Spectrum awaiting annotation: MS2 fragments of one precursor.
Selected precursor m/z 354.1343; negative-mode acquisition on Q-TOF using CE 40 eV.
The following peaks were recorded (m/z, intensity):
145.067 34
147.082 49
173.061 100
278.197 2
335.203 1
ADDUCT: [M-H]-
FORMULA: C20H21NO5
SMILES: COc1cc(CNC(=O)CC2CCOc3ccccc32)ccc1C(=O)O
